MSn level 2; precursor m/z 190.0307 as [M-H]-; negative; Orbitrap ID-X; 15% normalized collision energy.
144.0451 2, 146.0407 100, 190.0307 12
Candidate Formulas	C10H6FNO2 (-1.5 ppm), C5H7ClFN5 (+3.0 ppm), C13H5NO (+4.5 ppm)
Formula	C10H6FNO2
Neutral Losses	CO2 (carbon dioxide) to 146.0407
Groups	carboxylic acid, benzene ring, pyridine, aryl fluoride
Smiles	c12ccncc1c(C(=O)O)cc(F)c2
